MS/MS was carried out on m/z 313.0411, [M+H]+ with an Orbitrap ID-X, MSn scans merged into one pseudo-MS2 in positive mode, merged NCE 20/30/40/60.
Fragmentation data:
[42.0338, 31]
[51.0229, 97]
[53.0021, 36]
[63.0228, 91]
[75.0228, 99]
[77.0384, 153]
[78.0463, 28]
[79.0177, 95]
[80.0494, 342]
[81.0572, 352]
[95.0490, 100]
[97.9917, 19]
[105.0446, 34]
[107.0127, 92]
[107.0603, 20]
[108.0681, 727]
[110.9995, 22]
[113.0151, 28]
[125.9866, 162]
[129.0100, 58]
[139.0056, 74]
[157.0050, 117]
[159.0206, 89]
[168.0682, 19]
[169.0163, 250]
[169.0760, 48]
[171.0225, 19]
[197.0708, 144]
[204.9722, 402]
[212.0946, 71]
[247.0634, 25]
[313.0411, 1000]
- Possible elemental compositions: C13H13ClN2O3S (+0.9 ppm), C8H16ClF2O6P (-0.9 ppm), C7H8F3N6O3P (-3.0 ppm); 51 CHNOPSFCl formulas within 5 ppm
- what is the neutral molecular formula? C13H13ClN2O3S
- Is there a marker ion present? 77.0384 = phenyl
- double_bond_equivalents: 8
- Connectivity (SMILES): COc1cc(S(=O)(=O)Nc2cccc(C)n2)ccc1Cl
